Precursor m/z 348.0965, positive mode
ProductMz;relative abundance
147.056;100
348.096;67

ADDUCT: [M+H]+
FORMULA: C17H12F3N3O2
PRECURSOR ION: C17H13F3N3O2+
SMILES: O=C(NCc1cccc(C(F)(F)F)c1)c1cc(-c2cccnc2)on1
INSTRUMENT: Bruker timsTOF Pro 2
COLLISION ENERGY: 20 eV
CCS: 194.2
